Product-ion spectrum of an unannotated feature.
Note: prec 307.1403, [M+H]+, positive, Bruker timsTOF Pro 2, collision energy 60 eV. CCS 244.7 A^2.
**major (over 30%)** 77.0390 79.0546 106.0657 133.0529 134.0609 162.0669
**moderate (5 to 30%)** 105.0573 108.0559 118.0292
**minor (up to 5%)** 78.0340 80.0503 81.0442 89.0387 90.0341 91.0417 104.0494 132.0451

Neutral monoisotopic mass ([M+H]+): 307.1403 - 1.0073 = 306.1330 Da
formula_candidates=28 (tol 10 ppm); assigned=C14H18N4O4; error=+0.7 ppm; rdbe=8
Formulas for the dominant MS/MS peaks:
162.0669 C8H8N3O+, loss of C6H11NO3
108.0559 C5H6N3+, loss of C9H13NO4
80.0503 C5H6N+, loss of C9H13N3O4
78.0340 C5H4N+, loss of C9H15N3O4
Substructures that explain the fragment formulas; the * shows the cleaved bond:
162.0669 *Cc1c(C)[nH]c2ccnn2c1=O
The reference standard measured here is 2-(2-{5-methyl-7-oxo-4H,7H-pyrazolo[1,5-a]pyrimidin-6-yl}-N-propylacetamido)acetic acid, C14H18N4O4, CCCN(CC(=O)O)C(=O)Cc1c(C)[nH]c2ccnn2c1=O.
